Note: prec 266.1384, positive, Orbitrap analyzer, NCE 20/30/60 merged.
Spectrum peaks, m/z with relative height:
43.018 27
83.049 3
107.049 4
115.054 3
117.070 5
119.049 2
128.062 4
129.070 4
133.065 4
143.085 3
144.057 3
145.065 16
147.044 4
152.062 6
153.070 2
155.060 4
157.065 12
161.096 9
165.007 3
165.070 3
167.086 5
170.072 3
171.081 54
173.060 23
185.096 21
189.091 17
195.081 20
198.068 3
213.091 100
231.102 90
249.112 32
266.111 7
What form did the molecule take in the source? [M+NH4]+
Which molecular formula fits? C14H16O4
Which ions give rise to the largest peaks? 249.112 C14H17O4+, 231.102 C14H15O3+, 213.091 C14H13O2+, 171.081 C12H11O+, 43.018 C2H3O+
Compound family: Organoheterocyclic compounds > Benzopyrans > 2-benzopyrans
Can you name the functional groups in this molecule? lactone, ketone, phenol, benzene ring
Deduced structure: CC(=O)CCCC1Cc2cccc(O)c2C(=O)O1
Identity: 3-(4-Oxopentyl)-8-hydroxy-3,4-dihydro-1H-2-benzopyran-1-one
Source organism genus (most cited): Penicillium
